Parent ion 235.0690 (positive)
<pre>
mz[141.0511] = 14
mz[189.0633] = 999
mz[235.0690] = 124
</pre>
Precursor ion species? [M+H]+. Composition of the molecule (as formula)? C9H9F3N2O2. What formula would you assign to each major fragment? 189.0633 C8H8F3N2+. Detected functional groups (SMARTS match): carboxylic acid; pyrazole; trifluoromethyl. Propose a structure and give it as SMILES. O=C(O)Cn1nc(C(F)(F)F)c2c1CCC2. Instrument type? Orbitrap ID-X. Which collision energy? 30% (normalized).
